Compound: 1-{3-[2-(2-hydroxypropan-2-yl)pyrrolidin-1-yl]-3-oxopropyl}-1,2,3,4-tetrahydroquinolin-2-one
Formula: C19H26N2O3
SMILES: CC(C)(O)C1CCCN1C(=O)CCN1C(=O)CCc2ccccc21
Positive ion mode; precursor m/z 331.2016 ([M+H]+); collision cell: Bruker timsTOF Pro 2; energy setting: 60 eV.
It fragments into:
strong (>30%): 112.113 [C7H14N+] 132.081 [C9H10N+]
medium (5-30%): 84.081 [C5H10N+] 97.089 [C6H11N+] 115.054 [C9H7+] 117.057 [C8H7N+] 148.076 [C9H10NO+] 160.077 [C10H10NO+]
weak (<5%): 95.085 [C7H11+] 96.082 [C6H10N+] 105.070 [C8H9+] 130.066 [C9H8N+] 131.073 [C9H9N+]
